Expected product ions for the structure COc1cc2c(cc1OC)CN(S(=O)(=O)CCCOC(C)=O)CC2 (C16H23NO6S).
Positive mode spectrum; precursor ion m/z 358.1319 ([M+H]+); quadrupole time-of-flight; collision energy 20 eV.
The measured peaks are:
Abundant [>30%] | 298.111 [C14H20NO4S+]; 316.121 [C14H22NO5S+]
Less abundant [5-30%] | 101.060 [C5H9O2+]; 192.102 [C11H14NO2+]; 193.109; 194.117 [C11H16NO2+]
Low abundance [<5%] | 165.091 [C10H13O2+]
CCS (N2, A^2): 179.8
